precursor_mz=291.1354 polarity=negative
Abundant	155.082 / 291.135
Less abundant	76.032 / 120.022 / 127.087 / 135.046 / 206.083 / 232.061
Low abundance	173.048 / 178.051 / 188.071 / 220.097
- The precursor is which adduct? [M-H]-
- Formula: C15H20N2O4
- Interpreted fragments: 232.061 C12H10NO4-; 206.083 C11H12NO3-; 155.082 C7H11N2O2-; 135.046 C8H7O2-; 127.087 C6H11N2O-; 120.022 C7H4O2-; 76.032 C6H4-
- How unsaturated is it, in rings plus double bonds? 7
- Predicted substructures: ester; amide; methoxy; benzene ring
- Give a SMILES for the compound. CCCNC(=O)C(C)NC(=O)c1ccc(C(=O)OC)cc1
- Instrument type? Bruker timsTOF Pro 2
- Which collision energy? 20/40/60 eV combined
- CCS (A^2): 176.0
